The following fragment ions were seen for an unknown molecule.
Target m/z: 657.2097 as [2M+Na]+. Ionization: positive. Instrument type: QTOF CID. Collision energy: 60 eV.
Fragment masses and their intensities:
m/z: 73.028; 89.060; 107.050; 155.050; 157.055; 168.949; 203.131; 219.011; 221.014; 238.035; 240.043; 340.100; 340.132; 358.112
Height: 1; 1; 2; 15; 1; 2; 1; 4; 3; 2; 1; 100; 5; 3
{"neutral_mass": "317.1097", "precursor_ion": "C28H40F2N2NaO8S2+", "fragments": "155.050 C8H8FO2+", "formula": "C14H20FNO4S", "groups": "methoxy; sulfonamide; benzene ring; aryl fluoride", "smiles": "COc1cc(F)c(S(=O)(=O)NC2CCCCC2)cc1OC", "name": "N-cyclohexyl-2-fluoro-4,5-dimethoxybenzene-1-sulfonamide"}
